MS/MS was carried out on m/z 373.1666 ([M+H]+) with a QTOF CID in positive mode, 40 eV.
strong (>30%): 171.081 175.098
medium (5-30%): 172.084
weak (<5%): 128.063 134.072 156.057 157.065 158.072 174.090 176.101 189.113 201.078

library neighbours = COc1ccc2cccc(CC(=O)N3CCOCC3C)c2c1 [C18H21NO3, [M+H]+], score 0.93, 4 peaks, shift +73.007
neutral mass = 372.1586
candidate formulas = C22H20N4O2 (+1.9 ppm), C11H23ClF2N8O2 (-2.0 ppm), C18H28O6S (-3.6 ppm), C13H27Cl2FN6O (-3.8 ppm), C11H22F2N6O6 (+6.5 ppm); 84 CHNOPSFCl formulas within 10 ppm
formula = C22H20N4O2
precursor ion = C22H21N4O2+
fragments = 175.098 C9H11N4+, 171.081 C12H11O+, 128.063 C10H8+
smiles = COc1ccc2cccc(CC(=O)Nc3cccc(-c4n[nH]c(C)n4)c3)c2c1
